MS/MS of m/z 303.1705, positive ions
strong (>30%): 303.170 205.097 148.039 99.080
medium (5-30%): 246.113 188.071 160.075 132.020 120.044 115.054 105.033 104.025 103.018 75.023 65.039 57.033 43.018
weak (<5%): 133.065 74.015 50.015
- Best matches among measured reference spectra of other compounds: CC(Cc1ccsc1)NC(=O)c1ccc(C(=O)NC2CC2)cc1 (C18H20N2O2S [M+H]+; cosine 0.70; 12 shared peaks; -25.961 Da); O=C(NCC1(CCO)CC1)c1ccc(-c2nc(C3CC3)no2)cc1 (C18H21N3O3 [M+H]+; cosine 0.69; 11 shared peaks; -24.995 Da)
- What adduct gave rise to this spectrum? [M+H]+
- Computed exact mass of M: 302.1630
- Which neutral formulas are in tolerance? C17H22N2O3 (+0.6 ppm), C14H23FN2O4 (-3.2 ppm), C13H26F3O2P (+3.2 ppm); 13 CHNOPSFCl formulas within 5 ppm
- MolecularFormula: C17H22N2O3
- Hydrogen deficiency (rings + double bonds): 8
- Putative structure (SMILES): CC1(NC(=O)c2ccc(C(=O)NC3CC3)cc2)CCCOC1
- Proposed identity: N1-cyclopropyl-N4-(3-methyloxan-3-yl)benzene-1,4-dicarboxamide
- MS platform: Orbitrap ID-X, MSn scans merged into one pseudo-MS2
- Which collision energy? merged NCE 15/20/40/60
